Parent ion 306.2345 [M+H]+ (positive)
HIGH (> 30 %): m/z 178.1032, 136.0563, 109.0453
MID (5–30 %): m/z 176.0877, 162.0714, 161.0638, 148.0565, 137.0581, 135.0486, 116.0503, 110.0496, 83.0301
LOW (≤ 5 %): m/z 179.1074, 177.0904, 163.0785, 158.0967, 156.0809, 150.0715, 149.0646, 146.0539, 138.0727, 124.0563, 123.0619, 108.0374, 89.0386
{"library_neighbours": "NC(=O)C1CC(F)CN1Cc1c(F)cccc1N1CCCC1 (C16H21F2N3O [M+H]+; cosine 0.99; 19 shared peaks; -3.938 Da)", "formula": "C18H28FN3", "fragments": "178.1032 C11H13FN+; 176.0877 C11H11FN+; 136.0563 C8H7FN+; 135.0486 C8H6FN+; 109.0453 C7H6F+", "diagnostic_ions": "109.0453 = fluorobenzyl", "smiles": "CC(N)C1CCN(Cc2c(F)cccc2N2CCCC2)CC1", "name": "1-(1-{[2-fluoro-6-(pyrrolidin-1-yl)phenyl]methyl}piperidin-4-yl)ethan-1-amine", "instrument": "Bruker timsTOF Pro 2", "collision_energy": "60 eV", "ccs": "168.8"}
